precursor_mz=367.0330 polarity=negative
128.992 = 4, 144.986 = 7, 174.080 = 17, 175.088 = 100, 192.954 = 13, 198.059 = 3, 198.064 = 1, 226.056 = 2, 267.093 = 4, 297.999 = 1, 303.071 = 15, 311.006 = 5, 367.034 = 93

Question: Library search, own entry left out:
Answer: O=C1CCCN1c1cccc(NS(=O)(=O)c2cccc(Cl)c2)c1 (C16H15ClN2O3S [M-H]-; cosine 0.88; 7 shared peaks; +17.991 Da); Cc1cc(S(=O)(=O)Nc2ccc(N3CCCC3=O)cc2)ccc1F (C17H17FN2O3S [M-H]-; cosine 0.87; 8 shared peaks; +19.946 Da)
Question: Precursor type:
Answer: [M-H]-
Question: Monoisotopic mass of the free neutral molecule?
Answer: 368.0398
Question: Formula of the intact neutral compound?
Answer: C16H14ClFN2O3S
Question: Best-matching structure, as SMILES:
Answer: C1(=O)CCCN1c1ccc(NS(=O)(=O)c2ccc(F)c(Cl)c2)cc1
Question: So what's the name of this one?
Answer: 3-chloro-4-fluoro-N-[4-(2-oxopyrrolidin-1-yl)phenyl]benzene-1-sulfonamide
Question: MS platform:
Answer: Bruker timsTOF Pro 2
Question: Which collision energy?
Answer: 40 eV
Question: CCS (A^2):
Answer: 186.1
